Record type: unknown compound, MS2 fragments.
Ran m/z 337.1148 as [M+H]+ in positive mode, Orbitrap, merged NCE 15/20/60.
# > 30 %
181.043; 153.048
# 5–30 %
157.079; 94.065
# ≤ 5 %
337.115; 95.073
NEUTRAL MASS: 336.1079
PRECURSOR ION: C15H21N4OS2+
FRAGMENTS: 181.043 C8H9N2OS+; 157.079 C7H13N2S+; 153.048 C7H9N2S+
FORMULA: C15H20N4OS2
RDBE: 8
GROUPS: amide; thioether; thiazole; pyrimidine
SMILES: Cc1cc(C)nc(SCC(=O)Nc2nc(C(C)(C)C)cs2)n1
